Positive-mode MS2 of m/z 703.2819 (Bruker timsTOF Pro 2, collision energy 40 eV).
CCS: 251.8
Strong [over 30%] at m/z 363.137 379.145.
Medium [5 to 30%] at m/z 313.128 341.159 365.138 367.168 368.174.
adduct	[2M+Na]+
formula	C16H24N2O4S
